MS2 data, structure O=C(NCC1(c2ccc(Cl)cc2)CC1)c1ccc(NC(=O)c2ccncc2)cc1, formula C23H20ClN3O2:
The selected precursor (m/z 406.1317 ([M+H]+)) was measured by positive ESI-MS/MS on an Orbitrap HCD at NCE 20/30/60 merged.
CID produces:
**above 30% of base peak** 106.0284 [C6H4NO+]; 121.0281; 225.0658 [C13H9N2O2+]
**5-30%** 78.0335 [C5H4N+]; 111.0438; 130.0774 [C10H10+]
**below 5%** 65.0383; 105.0444 [C6H5N2+]; 125.0149 [C7H6Cl+]; 129.0695 [C10H9+]; 137.0149 [C8H6Cl+]; 165.0465 [C10H10Cl+]; 406.1330
